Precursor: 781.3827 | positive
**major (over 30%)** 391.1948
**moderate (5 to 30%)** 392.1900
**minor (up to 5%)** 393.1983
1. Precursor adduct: [2M+H]+
2. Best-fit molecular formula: C20H24F2N4O2
3. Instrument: Bruker timsTOF Pro 2
4. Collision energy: 20 eV
5. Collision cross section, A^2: 284.2
